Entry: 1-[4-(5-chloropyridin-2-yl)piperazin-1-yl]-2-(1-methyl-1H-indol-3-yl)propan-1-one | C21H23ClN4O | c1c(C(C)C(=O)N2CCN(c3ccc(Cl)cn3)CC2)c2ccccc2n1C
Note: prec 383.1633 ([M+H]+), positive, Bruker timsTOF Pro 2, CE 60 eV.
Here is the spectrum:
mass,I,assignment
91.0547,3,
115.0548,5,C9H7+
117.0579,4,C8H7N+
117.0702,5,
130.0659,2,C9H8N+
142.0661,2,C10H8N+
143.0734,53,C10H9N+
155.0376,5,C7H8ClN2+
157.0889,3,C11H11N+
158.0972,100,C11H12N+
Ion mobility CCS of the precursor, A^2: 180.6
